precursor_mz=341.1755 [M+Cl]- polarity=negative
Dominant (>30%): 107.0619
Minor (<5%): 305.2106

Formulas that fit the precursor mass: C9H26N10S (-0.5 ppm), C16H26N4O2 (+1.7 ppm), C11H27ClN8 (+4.5 ppm), C9H23FN10O (+6.7 ppm); 11 CHNOPSFCl formulas within 10 ppm. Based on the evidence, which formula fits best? C16H26N4O2. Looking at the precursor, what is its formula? C16H26ClN4O2-. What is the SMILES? Cc1cnccc1NC(=O)NCCCN1CC(C)OC(C)C1. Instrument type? Bruker timsTOF Pro 2. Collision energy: 40 eV. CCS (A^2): 185.7.
